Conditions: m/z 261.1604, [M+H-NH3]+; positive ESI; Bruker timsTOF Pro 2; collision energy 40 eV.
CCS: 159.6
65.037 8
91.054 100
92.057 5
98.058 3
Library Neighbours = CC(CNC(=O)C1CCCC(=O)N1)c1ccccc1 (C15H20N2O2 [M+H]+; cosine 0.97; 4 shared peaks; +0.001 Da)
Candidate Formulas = C15H23N3O2 (+2.3 ppm), C14H28ClNO2 (-4.3 ppm), C10H24ClN7 (+5.4 ppm), C8H20FN9O (+7.9 ppm), C12H27N3O2S (-9.8 ppm); 8 CHNOPSFCl formulas within 10 ppm
Formula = C15H23N3O2
Fragments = 91.054 C7H7+, 65.037 C5H5+
Diagnostic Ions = 91.054 = benzyl/tropylium
Groups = amide; urea; benzene ring
Name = 2-(carbamoylamino)-3-methyl-N-(2-phenylpropyl)butanamide
Smiles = CC(CNC(=O)C(NC(N)=O)C(C)C)c1ccccc1
